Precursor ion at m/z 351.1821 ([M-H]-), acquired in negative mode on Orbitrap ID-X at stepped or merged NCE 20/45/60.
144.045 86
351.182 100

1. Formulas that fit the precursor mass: C20H24N4O2 (-1.6 ppm), C15H27F3N4S (-4.2 ppm), C14H30Cl2N6 (-4.3 ppm); 21 CHNOPSFCl formulas within 5 ppm
2. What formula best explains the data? C20H24N4O2
3. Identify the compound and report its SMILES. c1(CC(=O)N2CCCCC2c2ccnn2C)c[nH]c2ccc(OC)cc12
